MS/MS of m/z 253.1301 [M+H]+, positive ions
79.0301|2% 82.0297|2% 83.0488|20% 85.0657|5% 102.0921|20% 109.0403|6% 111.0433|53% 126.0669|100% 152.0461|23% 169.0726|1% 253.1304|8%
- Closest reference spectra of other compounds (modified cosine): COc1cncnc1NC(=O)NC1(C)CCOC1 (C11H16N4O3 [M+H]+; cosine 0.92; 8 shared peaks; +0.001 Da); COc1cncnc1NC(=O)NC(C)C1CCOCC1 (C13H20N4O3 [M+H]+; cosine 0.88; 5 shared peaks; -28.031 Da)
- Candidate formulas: C8H17FN4O4 (-2.2 ppm), C11H16N4O3 (+2.3 ppm), C9H13FN8 (-7.5 ppm); 11 CHNOPSFCl formulas within 10 ppm
- What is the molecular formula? C11H16N4O3
- Which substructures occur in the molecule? methoxy, urea, pyrimidine
- Chemical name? 1-(5-methoxypyrimidin-4-yl)-3-[(oxolan-2-yl)methyl]urea
- Output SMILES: COc1cncnc1NC(=O)NCC1CCCO1
- Instrument: Bruker timsTOF Pro 2
- CE: stepped 20/40/60 eV
- Collision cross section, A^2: 153.1
